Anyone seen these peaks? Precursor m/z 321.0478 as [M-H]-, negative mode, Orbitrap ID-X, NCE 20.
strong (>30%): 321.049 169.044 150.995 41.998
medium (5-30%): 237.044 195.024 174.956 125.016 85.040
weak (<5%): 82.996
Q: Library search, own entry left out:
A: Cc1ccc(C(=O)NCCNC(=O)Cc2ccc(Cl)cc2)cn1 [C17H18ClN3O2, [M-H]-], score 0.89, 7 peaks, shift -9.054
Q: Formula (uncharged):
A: C15H15ClN2O2S
Q: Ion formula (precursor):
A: C15H14ClN2O2S-
Q: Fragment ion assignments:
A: 169.044 C7H9N2OS-, 150.995 C8H4ClO-, 41.998 CNO-
Q: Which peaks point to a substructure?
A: 41.998 = cyanate
Q: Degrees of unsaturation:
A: 9
Q: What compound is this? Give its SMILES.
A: O=C(Cc1ccc(Cl)cc1)NCCNC(=O)c1cccs1
